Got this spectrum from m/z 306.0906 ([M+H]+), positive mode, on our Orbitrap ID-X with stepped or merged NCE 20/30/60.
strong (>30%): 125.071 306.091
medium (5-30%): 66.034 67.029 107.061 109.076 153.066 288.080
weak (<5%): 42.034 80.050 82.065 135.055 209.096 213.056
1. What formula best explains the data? C14H15N3O3S
2. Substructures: amide; benzene ring; pyrimidine
3. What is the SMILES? Cc1cc(C)nc(C(=O)Nc2ccc(S(C)(=O)=O)cc2)n1
